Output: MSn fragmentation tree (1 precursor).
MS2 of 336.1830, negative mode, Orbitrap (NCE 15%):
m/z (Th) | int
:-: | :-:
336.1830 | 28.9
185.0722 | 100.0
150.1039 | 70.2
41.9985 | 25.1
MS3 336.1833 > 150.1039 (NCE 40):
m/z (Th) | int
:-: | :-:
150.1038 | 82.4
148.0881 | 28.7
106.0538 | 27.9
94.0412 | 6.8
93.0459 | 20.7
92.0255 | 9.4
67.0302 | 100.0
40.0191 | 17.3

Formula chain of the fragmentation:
C19H22N5O- -(C11H10N2O)-> C8H12N3-
1. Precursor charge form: [M-H]-
2. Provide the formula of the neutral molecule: C19H23N5O
3. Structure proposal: O=C(NCCc1c[nH]c2ccccc12)N1CCCCC1c1ncc[nH]1
